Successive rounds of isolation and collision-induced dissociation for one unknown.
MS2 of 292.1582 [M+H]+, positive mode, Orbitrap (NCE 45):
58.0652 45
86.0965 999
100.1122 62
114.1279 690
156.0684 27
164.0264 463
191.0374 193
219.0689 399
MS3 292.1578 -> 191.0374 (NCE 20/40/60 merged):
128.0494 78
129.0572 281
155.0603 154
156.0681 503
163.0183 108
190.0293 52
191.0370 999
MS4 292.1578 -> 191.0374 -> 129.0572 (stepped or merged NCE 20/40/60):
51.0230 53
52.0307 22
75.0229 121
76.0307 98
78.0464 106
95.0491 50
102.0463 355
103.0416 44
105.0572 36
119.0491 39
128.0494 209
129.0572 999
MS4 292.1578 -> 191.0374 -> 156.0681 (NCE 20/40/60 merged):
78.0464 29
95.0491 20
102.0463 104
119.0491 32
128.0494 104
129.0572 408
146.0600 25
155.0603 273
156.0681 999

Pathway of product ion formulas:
C16H23ClN3+ -(C6H15N)-> C10H8ClN2+ -(CHClN)-> C9H7N+
C16H23ClN3+ -(C6H15N)-> C10H8ClN2+ -(Cl)-> C10H8N2+
- Top-ranked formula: C16H22ClN3
- Structure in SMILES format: CCN(CC)CCCNc1ccnc2cc(Cl)ccc12
- Common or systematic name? AQ-13 free base
